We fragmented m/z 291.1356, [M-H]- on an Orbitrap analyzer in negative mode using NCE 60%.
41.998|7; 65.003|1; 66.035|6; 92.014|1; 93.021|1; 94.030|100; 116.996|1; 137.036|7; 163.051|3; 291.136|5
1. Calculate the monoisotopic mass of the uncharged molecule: 292.1423
2. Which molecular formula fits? C15H20N2O4
3. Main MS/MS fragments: 137.036 C6H5N2O2-, 94.030 C5H4NO-, 66.035 C4H4N-, 41.998 CNO-
4. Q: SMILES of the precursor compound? O=C(NC1CCOC2(CCOCC2)C1)c1cncc(O)c1
